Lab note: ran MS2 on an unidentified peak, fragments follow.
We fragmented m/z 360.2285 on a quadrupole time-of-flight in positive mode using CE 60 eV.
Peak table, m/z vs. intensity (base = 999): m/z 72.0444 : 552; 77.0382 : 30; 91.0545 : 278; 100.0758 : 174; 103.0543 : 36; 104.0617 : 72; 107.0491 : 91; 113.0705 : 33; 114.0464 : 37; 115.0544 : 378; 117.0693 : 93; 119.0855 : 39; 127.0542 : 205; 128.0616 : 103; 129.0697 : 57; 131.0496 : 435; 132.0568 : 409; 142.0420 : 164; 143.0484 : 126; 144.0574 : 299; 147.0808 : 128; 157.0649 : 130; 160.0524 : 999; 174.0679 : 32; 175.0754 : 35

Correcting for [M+H]+, the parent compound comes out at 360.2285 - 1.0073 = 359.2212 Da.
At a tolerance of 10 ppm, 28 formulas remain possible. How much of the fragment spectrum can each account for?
C20H29N3O3 +0.9 ppm, 100%
C14H30N7O2P +3.8 ppm, 75%
C13H26FN9O2 +5.2 ppm, 72%
C16H25N9O +8.4 ppm, 78%
Top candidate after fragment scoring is C20H29N3O3 at +0.9 ppm with RDBE 8.
Peak-by-peak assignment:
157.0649 C11H9O+, loss of C9H21N3O2
147.0808 C10H11O+, loss of C10H19N3O2
143.0484 C10H7O+, loss of C10H23N3O2
131.0496 C9H7O+, loss of C11H23N3O2
127.0542 C10H7+, loss of C10H23N3O3
115.0544 C9H7+, loss of C11H23N3O3
100.0758 C5H10NO+, loss of C15H20N2O2
91.0545 C7H7+, loss of C13H23N3O3; benzyl/tropylium
72.0444 C3H6NO+, loss of C17H24N2O2
Cleaved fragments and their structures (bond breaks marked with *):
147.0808 *C1CC1c1cccc(OC)c1
143.0484 *C(=O)C1CC1c1cccc(*)c1
131.0496 *Oc1cccc(C2CC2*)c1
115.0544 *c1cccc(C2CC2*)c1
It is rac-N,N-diethyl-4-[(1R,2R)-2-(3-methoxyphenyl)cyclopropanecarbonyl]piperazine-1-carboxamide, C20H29N3O3; SMILES string CCN(CC)C(=O)N1CCN(C(=O)C2CC2c2cccc(OC)c2)CC1.
